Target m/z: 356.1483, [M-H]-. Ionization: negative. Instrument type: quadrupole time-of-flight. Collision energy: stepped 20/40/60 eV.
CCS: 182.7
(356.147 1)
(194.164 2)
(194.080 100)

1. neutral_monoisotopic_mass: 357.1552
2. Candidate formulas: C18H22F3NO3 (+1.1 ppm), C10H24ClN7O5 (+7.9 ppm), C14H18F3N7O (+8.6 ppm); 59 CHNOPSFCl formulas within 10 ppm
3. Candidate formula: C18H22F3NO3
4. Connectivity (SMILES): CC(CNC(=O)C1CCCC(C(F)(F)F)C1)(C(=O)O)c1ccccc1
